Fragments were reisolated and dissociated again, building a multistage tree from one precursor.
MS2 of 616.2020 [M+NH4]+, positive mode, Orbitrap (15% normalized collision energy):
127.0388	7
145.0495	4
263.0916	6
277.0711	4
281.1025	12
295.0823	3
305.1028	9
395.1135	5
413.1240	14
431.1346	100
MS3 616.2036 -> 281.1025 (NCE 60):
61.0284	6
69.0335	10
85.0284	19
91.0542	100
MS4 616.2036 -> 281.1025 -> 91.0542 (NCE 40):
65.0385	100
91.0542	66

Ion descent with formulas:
C30H34NO13+ -(C16H17NO7)-> C14H17O6+ -(C7H10O6)-> C7H7+
- What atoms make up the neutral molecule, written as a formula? C30H30O13
- What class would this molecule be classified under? Lipids and lipid-like molecules / Saccharolipids
- Name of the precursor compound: Jacaglabroside b
- What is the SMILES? O=C1C=CC(O)(CC(=O)OCC2OC(OC(=O)CC3(O)C=CC(=O)C=C3)C(OC(=O)Cc3ccccc3)C(O)C2O)C=C1
